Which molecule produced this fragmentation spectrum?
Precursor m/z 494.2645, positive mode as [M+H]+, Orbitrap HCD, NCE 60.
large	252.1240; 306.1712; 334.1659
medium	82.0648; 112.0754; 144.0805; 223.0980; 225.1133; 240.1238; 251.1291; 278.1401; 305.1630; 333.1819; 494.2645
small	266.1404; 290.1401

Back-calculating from [M+H]+, 494.2645 - 1.0073 yields a neutral mass of 493.2572 Da.
Candidate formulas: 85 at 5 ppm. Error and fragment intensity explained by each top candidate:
C24H39F3NO4P +0.7 ppm, 94%
C28H35N3O5 -0.9 ppm, 97%
C24H31F4N7 -1.0 ppm, 95%
C23H35F4N3O4 +1.7 ppm, 98%
C29H31N7O -3.6 ppm, 100%
With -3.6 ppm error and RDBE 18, C29H31N7O fits the fragments better than the alternatives.
Annotated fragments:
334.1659 C19H20N5O+, loss of C10H12N2
306.1712 C18H20N5+, loss of C11H12N2O
278.1401 C16H16N5+, loss of C13H16N2O
252.1240 C14H14N5+, loss of C15H18N2O
144.0805 C10H10N+, loss of C19H22N6O
Putative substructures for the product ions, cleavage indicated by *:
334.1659 *C(=O)C1CCN(c2nnc(C)c3c(C)n(-c4ccccc4)nc23)CC1
306.1712 *C1CCN(c2nnc(C)c3c(C)n(-c4ccccc4)nc23)CC1
144.0805 *CCc1c[nH]c2ccccc12
So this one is 1-{3,4-DIMETHYL-2-PHENYL-2H-PYRAZOLO[3,4-D]PYRIDAZIN-7-YL}-N-[2-(1H-INDOL-3-YL)ETHYL]PIPERIDINE-4-CARBOXAMIDE, C29H31N7O, with SMILES c1ccc(-n2nc3c(N4CCC(C(=O)NCCc5c[nH]c6ccccc56)CC4)nnc(C)c3c2C)cc1.
